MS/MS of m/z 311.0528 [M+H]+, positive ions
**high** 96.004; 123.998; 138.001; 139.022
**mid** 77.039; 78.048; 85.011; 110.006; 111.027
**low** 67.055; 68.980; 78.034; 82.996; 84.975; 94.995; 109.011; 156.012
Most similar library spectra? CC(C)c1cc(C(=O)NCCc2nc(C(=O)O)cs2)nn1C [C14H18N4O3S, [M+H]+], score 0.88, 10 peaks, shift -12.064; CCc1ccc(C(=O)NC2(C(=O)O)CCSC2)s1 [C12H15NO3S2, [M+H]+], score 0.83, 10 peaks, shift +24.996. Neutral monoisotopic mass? 310.0446. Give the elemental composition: C13H14N2O3S2. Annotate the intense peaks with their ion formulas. 139.022 C7H7OS+; 138.001 C6H4NOS+; 123.998 C6H4OS+; 110.006 C5H4NS+; 96.004 C5H4S+. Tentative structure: C(C)c1ccc(C(=O)NCCc2nc(C(=O)O)cs2)s1. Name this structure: 2-{2-[(5-ethylthiophen-2-yl)formamido]ethyl}-1,3-thiazole-4-carboxylic acid. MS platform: Bruker timsTOF Pro 2. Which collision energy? 60 eV. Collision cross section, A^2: 170.3.
